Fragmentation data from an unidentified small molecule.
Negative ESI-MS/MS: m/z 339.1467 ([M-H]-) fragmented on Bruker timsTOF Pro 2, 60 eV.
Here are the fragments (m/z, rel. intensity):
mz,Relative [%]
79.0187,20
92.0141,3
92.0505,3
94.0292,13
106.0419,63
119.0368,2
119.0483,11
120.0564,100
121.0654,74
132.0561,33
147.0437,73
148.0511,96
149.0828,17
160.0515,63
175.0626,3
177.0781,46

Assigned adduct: [M-H]-. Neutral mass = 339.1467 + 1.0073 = 340.1540 Da.
formula_candidates=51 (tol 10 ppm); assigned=C18H20N4O3; error=+1.3 ppm; rdbe=11
Fragment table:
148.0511 C7H6N3O-, loss of C11H13NO2
147.0437 C9H7O2-, loss of C9H12N4O
121.0654 C8H9O-, loss of C10H10N4O2
120.0564 C6H6N3-, loss of C12H13NO3
106.0419 C5H4N3-, loss of C13H15NO3
Which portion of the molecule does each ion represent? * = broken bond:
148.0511 *Cc1nnc(-c2ccco2)[nH]1
147.0437 *Cc1ccccc1OCC(*)=O
121.0654 *Oc1ccccc1CC
With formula C18H20N4O3, the structure that explains the spectrum is CCc1ccccc1OCC(=O)NCCc1nnc(-c2ccco2)[nH]1.
